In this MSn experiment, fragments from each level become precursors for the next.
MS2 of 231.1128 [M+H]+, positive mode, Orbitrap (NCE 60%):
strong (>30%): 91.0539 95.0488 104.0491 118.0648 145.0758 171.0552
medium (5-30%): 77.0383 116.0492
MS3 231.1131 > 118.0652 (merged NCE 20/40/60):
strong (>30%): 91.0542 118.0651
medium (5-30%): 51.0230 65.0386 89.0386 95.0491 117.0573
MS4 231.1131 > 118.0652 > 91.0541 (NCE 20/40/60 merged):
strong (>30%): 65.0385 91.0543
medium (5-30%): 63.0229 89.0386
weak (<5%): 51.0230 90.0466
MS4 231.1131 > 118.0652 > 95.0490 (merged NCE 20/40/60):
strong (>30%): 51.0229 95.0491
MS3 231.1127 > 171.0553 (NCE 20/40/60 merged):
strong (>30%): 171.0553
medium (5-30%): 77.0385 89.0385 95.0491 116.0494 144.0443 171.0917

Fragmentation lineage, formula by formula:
C13H15N2O2+ -(C3H8O)-> C10H7N2O+
1. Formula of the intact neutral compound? C13H14N2O2
2. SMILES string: CC(C)c1c(C(=O)O)cnn1-c1ccccc1
